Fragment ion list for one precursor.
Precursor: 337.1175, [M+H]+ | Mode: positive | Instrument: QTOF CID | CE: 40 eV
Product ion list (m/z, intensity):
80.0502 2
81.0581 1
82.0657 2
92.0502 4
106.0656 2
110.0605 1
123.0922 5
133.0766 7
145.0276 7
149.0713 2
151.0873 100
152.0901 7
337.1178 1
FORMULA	C14H16F4N2O3
SMILES	Cc1ccc2c(n1)OCCN2C(=O)CCOCC(F)(F)C(F)F
NAME	1-{6-methyl-1H,2H,3H-pyrido[2,3-b][1,4]oxazin-1-yl}-3-(2,2,3,3-tetrafluoropropoxy)propan-1-one
